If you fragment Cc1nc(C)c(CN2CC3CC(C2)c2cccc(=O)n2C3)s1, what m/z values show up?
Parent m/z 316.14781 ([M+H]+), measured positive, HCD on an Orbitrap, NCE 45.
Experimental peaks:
67.05375 4
84.08039 3
105.06947 22
113.01632 45
134.09598 3
139.03203 5
167.06339 100
184.09004 21
316.14792 7
